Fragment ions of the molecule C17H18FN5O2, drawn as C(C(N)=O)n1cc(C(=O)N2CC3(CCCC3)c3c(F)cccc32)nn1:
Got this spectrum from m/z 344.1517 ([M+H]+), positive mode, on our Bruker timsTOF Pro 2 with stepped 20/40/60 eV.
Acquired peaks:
strong (>30%): 125.0354 192.1193 [C12H15FN+] 203.0617 243.1282 271.1244 316.1463
medium (5-30%): 97.0404 124.0566 [C7H7FN+] 148.0565 [C9H7FN+] 176.0510 [C10H7FNO+] 191.0626 214.1032
CCS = 179.7
